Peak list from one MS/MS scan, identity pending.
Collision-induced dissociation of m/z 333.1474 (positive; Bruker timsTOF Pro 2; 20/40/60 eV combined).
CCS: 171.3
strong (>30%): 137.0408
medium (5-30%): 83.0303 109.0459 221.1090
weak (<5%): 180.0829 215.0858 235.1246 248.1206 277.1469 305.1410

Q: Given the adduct [M+H]+, what is the neutral mass? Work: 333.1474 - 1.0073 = 332.1401 Da.
formula_candidates=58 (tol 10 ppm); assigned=C15H17FN6O2; error=+1.3 ppm; rdbe=10
Breaking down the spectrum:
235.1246 C13H16FN2O+, loss of C2H2N4O
221.1090 C12H14FN2O+, loss of C3H4N4O
137.0408 C8H6FO+, loss of C7H12N6O
109.0459 C7H6F+, loss of C8H12N6O2; fluorobenzyl
Substructure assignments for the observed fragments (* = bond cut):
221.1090 *N1CCN(C(=O)c2cccc(C)c2F)CC1
137.0408 *C(=O)c1cccc(C)c1F
109.0459 *c1cccc(C)c1F
The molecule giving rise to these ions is Cc1cccc(C(=O)N2CCN(C(=O)Cn3cnnn3)CC2)c1F (C15H17FN6O2).
